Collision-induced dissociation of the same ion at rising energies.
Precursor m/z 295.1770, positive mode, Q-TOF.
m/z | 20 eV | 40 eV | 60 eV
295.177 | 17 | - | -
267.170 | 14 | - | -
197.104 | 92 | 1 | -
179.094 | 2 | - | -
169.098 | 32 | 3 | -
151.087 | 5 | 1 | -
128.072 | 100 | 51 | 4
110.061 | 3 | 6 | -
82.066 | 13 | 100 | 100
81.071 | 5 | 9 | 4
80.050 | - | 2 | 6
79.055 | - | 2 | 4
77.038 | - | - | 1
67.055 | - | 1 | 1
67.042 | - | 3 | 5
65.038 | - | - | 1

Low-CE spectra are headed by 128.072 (C6H10NO2+); high-CE spectra are headed by 82.066 (C5H8N+).
What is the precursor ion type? [M+H]+
Q: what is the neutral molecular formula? C14H22N4O3
Structure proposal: CC(C)CCC(=O)NC1CC(C(=O)O)CC1n1ccnn1
